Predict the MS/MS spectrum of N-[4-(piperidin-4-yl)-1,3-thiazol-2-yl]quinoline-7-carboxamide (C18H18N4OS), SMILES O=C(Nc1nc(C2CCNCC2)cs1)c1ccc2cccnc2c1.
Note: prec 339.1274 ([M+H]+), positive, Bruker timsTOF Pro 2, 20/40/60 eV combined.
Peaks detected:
77.040:32[C6H5+] 101.039:79 128.050:869[C9H6N+] 156.045:890[C10H6NO+] 337.111:20 339.128:999[C18H19N4OS+]
